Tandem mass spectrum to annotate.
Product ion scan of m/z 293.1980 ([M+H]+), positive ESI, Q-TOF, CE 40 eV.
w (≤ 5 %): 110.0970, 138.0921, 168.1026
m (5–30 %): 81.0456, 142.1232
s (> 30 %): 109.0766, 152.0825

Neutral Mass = 292.1899
Precursor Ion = C15H25N4O2+
Fragments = 152.0825 C7H10N3O+; 142.1232 C8H16NO+; 109.0766 C6H9N2+; 81.0456 C4H5N2+
Formula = C15H24N4O2
Rdbe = 6
Groups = urea; pyrrolidine; imidazole
Smiles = CCn1ccnc1CNC(=O)N1CC(C)(C)C2COCC21
Name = rac-(3aR,6aS)-N-[(1-ethyl-1H-imidazol-2-yl)methyl]-3,3-dimethyl-hexahydro-1H-furo[3,4-b]pyrrole-1-carboxamide
